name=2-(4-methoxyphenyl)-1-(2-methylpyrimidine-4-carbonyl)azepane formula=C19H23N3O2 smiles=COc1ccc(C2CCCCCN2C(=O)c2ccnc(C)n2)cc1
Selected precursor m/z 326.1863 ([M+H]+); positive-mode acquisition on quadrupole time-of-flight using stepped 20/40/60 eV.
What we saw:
[[81.070]=9 C6H9+; [91.055]=15 C7H7+; [93.045]=29 C5H5N2+; [95.061]=48 C5H7N2+; [121.065]=100 C8H9O+; [147.080]=13 C10H11O+; [150.067]=14 C7H8N3O+; [189.126]=10 C13H17O+; [201.103]=7 C12H13N2O+; [204.139]=47 C13H18NO+; [218.129]=9 C12H16N3O+; [326.187]=42 C19H24N3O2+]
CCS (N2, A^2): 172.7
